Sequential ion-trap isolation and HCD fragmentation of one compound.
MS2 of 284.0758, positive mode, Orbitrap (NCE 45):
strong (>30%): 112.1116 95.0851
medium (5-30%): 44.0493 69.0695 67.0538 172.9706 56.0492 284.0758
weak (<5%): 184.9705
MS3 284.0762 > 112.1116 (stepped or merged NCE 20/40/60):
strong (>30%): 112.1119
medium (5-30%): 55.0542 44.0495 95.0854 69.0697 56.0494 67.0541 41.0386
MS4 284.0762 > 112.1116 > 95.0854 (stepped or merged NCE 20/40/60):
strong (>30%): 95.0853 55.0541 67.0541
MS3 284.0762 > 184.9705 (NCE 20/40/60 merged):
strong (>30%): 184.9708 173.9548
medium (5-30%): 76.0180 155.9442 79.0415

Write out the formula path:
C12H19BrN3+ -(C5H5BrN2)-> C7H14N+ -(H3N)-> C7H11+
C12H19BrN3+ -(C6H13N)-> C6H6BrN2+
Question: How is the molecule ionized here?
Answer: [M+H]+
Question: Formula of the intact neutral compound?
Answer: C12H18BrN3
Question: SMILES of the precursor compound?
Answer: CC1CCC(CNc2ccc(Br)cn2)NC1
